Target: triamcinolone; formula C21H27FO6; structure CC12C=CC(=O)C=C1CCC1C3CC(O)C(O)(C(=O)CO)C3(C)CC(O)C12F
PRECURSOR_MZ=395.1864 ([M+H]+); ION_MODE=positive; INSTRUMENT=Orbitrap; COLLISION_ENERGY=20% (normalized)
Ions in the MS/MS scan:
"m/z","intensidade"
"147.0799","39"
"223.1115","33"
"225.1272","100"
"237.1272","44"
"293.1533","34"
"321.1487","42"
"339.1591","44"
"357.1697","67"
